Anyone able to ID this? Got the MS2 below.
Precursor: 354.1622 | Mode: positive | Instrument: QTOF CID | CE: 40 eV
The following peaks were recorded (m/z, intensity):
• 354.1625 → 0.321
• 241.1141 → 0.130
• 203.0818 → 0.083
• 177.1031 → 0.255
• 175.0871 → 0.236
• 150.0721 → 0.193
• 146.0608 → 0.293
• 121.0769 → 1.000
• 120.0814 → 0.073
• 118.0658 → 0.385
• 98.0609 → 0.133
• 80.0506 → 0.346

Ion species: [M+H]+. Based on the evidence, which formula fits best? C20H20FN3O2. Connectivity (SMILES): CN1C(=O)CC(C(=O)Nc2ccc(F)c(C3CC3)c2)C1c1cccnc1.
